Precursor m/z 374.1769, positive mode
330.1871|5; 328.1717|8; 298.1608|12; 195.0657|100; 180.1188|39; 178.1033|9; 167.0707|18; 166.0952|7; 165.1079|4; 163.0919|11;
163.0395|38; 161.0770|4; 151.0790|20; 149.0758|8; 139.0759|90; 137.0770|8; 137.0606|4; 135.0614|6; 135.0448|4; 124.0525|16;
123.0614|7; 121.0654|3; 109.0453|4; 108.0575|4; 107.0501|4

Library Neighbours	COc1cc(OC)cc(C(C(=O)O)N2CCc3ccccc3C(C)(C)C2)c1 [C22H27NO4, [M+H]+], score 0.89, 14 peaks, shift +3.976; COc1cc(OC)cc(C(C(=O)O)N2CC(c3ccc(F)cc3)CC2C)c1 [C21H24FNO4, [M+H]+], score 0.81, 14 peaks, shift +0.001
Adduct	[M+H]+
Formula	C21H24FNO4
Fragments	298.1608 C19H21FNO+; 195.0657 C10H11O4+; 180.1188 C11H15FN+; 178.1033 C11H13FN+; 167.0707 C9H11O3+; 163.0919 C11H12F+; 163.0395 C9H7O3+; 151.0790 C9H10FN+
Name	2-(3,5-dimethoxyphenyl)-2-(8-fluoro-1-methyl-2,3,4,5-tetrahydro-1H-3-benzazepin-3-yl)acetic acid
Smiles	COc1cc(OC)cc(C(C(=O)O)N2CCc3ccc(F)cc3C(C)C2)c1
Instrument	Bruker timsTOF Pro 2
Collision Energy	40 eV
Ccs	189.6
